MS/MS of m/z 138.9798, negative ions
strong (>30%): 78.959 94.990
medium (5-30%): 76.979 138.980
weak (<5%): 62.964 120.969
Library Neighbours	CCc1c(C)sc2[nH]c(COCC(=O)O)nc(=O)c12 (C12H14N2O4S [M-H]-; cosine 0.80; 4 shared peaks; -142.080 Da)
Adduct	[M-H]-
Neutral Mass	139.9875
Formula	C2H5O5P
Rdbe	1
Class	Organic phosphonic acids
Name	Phosphonoacetic acid
Smiles	O=C(O)CP(=O)(O)O
Instrument	Orbitrap ID-X
Collision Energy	stepped or merged NCE 20/30/60
